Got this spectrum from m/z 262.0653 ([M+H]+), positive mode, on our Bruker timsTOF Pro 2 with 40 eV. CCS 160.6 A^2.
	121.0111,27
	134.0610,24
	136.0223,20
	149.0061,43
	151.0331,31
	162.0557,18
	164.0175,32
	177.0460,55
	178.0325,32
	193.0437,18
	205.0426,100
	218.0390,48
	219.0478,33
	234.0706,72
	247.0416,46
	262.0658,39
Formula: C12H11N3O2S
Smiles: CNc1nc(-c2ccc3c(c2)NC(=O)CO3)cs1
